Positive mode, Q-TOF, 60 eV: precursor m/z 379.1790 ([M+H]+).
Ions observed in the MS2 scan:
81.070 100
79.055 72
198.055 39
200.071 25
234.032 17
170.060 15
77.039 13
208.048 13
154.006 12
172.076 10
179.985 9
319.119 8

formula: C20H27ClN2O3
smiles: O(C)CCC1(C(=O)Nc2cc(C(=O)N3CCCCC3)ccc2Cl)CCC1
name: N-[2-chloro-5-(piperidine-1-carbonyl)phenyl]-1-(2-methoxyethyl)cyclobutane-1-carboxamide
